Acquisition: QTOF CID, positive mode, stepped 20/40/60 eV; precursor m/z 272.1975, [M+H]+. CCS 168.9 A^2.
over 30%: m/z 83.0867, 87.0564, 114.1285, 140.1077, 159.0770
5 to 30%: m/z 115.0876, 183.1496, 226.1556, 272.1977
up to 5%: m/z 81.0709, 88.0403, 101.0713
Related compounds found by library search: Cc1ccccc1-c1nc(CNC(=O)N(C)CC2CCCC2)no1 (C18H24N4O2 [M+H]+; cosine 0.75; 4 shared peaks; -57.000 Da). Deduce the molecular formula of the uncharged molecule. C13H25N3O3. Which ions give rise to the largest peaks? 114.1285 C7H16N+; 87.0564 C3H7N2O+; 83.0867 C6H11+. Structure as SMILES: CCOC(=O)NCCNC(=O)N(C)CC1CCCC1.
